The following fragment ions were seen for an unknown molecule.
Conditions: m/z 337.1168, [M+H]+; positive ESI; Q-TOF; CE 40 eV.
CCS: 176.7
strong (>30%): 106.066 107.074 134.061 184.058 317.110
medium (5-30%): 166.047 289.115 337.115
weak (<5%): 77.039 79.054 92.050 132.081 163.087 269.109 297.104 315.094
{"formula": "C17H15F3N2O2", "name": "2-(6-methylpyridin-3-yl)-1-[6-(trifluoromethyl)-3,4-dihydro-2H-1,4-benzoxazin-4-yl]ethan-1-one", "smiles": "Cc1ccc(CC(=O)N2CCOc3ccc(C(F)(F)F)cc32)cn1"}
